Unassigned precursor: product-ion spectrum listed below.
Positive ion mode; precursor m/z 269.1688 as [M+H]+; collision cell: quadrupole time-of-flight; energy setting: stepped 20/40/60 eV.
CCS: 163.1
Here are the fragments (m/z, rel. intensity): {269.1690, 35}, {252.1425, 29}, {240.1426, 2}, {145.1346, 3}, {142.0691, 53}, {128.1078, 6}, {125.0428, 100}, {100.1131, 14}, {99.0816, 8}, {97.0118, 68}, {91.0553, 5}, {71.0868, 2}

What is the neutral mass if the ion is [M+H]+? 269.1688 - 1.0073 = 268.1615 Da.
My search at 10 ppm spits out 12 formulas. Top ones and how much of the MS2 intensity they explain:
C14H24N2OS +2.2 ppm, 100%
C11H22F2N2O3 +6.2 ppm, 75%
C7H21FN8S +7.9 ppm, 38%
The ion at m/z 97.0118 discriminates the candidates: C14H24N2OS gives C5H5S+, while C11H22F2N2O3 offers no subformula.
C14H24N2OS explains the most fragment signal, so it is taken as the formula (+2.2 ppm, 4 rings plus double bonds).
Consistent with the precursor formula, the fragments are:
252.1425 C14H22NOS+, loss of ammonia (H3N)
142.0691 C7H12NS+, loss of C7H13NO
128.1078 C7H14NO+, loss of C7H11NS
125.0428 C7H9S+, loss of C7H16N2O
100.1131 C6H14N+, loss of C8H11NOS
99.0816 C6H11O+, loss of C8H14N2S
97.0118 C5H5S+, loss of C9H20N2O
91.0553 C7H7+, loss of C7H18N2OS
Structural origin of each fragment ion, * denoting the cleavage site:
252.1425 *CC(CC)(CC)C(=O)NC(C)Cc1cccs1
142.0691 *NC(C)Cc1cccs1
128.1078 *C(=O)C(CC)(CC)CN
125.0428 *C(C)Cc1cccs1
The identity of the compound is C(c1cccs1)C(C)NC(=O)C(CC)(CC)CN, formula C14H24N2OS.
